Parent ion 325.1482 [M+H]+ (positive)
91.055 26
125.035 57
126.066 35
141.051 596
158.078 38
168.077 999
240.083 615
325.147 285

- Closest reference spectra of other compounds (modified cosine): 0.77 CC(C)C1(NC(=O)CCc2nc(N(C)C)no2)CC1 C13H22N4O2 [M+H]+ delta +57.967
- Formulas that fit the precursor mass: C10H21F5N4S (+0.7 ppm), C17H22ClFN2O (+1.4 ppm), C15H18F2N4O2 (+3.5 ppm), C9H21ClN8O3 (-4.9 ppm); 41 CHNOPSFCl formulas within 10 ppm
- what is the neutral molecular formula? C15H18F2N4O2
- Formula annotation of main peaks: 168.077 C7H10N3O2+, 141.051 C8H7F2+, 125.035 C5H5N2O2+
- Key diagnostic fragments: 91.055 = benzyl/tropylium
- What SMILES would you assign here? n1oc(CCC(=O)NC(c2ccccc2)C(F)F)nc1N(C)C
- Putative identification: N-(2,2-difluoro-1-phenylethyl)-3-[3-(dimethylamino)-1,2,4-oxadiazol-5-yl]propanamide
- Instrument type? Bruker timsTOF Pro 2
- Which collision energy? 20 eV
- CCS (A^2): 176.8
